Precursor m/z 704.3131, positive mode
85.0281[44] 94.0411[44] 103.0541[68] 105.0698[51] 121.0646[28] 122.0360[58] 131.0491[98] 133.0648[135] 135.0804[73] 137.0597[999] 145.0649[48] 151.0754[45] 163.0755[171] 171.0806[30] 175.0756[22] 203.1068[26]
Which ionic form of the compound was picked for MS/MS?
[M+NH4]+
Formula:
C32H46O16
Exercise: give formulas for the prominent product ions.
163.0755 C10H11O2+, 137.0597 C8H9O2+, 133.0648 C9H9O+
Anyone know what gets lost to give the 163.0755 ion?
C22H39NO14
Resolved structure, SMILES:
C(O)C1OC(OCC(Cc2ccc(O)c(OC)c2)C(COC2OC(CO)C(O)C(O)C2O)Cc2ccc(O)c(OC)c2)C(O)C(O)C1O
What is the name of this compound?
Secoisolariciresinol diglucoside
Instrument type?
Orbitrap ID-X
Which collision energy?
60% (normalized)
